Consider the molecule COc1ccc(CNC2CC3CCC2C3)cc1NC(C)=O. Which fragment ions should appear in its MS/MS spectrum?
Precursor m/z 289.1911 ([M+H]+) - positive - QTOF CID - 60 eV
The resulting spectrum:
77.0387|15 = C6H5+,93.0575|28 = C6H7N+,94.0416|26,105.0338|12 = C7H5O+,121.0525|100 = C7H7NO+,136.0763|18 = C8H10NO+,146.0606|19 = C9H8NO+
